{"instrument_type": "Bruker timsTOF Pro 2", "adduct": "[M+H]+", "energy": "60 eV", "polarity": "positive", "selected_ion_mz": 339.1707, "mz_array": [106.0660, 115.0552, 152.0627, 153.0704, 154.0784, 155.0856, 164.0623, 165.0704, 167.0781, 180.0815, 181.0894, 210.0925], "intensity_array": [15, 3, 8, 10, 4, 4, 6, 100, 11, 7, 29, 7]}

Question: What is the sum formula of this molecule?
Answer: C20H22N2O3
Question: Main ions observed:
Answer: 210.0925 C14H12NO+; 181.0894 C13H11N+; 180.0815 C13H10N+; 165.0704 C13H9+; 164.0623 C13H8+; 153.0704 C12H9+; 152.0627 C12H8+; 106.0660 C7H8N+
Question: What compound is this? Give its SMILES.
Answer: NCc1ccc(-c2cccc(C(=O)NC3CCC(C(=O)O)C3)c2)cc1
Question: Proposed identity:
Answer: rac-(1R,3S)-3-[4'-(aminomethyl)-[1,1'-biphenyl]-3-amido]cyclopentane-1-carboxylic acid
